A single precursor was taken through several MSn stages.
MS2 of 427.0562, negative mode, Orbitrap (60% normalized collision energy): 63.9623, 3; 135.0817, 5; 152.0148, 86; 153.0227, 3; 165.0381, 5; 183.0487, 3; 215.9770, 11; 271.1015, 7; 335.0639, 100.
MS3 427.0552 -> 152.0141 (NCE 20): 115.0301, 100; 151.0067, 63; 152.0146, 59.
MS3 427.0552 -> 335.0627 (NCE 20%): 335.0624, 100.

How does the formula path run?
C18H20ClN2O4S2- -(C2H4O2S)-> C16H16ClN2O2S-
So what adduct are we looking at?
[M-H]-
Formula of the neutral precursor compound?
C18H21ClN2O4S2
In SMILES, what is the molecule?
Cc1cc(C)c(S(=O)(=O)Nc2ccc(Cl)c(N3CCCS3(=O)=O)c2)c(C)c1
